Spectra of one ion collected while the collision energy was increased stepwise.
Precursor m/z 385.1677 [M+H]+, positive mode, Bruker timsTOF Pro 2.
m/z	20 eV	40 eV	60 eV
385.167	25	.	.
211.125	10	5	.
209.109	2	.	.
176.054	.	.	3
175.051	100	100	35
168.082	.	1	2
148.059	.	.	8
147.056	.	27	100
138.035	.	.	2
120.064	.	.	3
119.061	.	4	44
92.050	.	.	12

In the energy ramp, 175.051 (C9H7N2O2+) starts as the base peak and 147.056 (C8H7N2O+) ends as it.
Question: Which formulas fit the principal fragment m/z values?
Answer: 211.125 C11H16FN2O+, 175.051 C9H7N2O2+, 147.056 C8H7N2O+, 119.061 C7H7N2+, 92.050 C6H6N+
Question: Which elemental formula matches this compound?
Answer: C20H21FN4O3
Question: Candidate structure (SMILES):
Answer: COc1cc(F)ccc1N1CCN(C(=O)c2ccc3[nH]c(=O)n(C)c3c2)CC1
